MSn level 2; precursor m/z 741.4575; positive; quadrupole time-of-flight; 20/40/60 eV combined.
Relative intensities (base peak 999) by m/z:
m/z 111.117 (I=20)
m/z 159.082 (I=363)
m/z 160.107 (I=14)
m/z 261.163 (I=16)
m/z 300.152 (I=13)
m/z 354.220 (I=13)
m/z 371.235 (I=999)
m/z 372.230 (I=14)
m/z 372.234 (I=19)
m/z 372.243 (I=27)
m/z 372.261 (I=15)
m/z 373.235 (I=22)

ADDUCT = [2M+H]+
NEUTRAL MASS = 370.2256
PRECURSOR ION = C44H61N4O6+
FORMULA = C22H30N2O3
GROUPS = amide, alcohol, benzene ring, pyrrolidine
SMILES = O=C(CCC1CCC1)NC1CN(C(=O)c2cccc3c2CCCC3)CC1O
NAME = rac-3-cyclobutyl-N-[(3R,4S)-4-hydroxy-1-(5,6,7,8-tetrahydronaphthalene-1-carbonyl)pyrrolidin-3-yl]propanamide
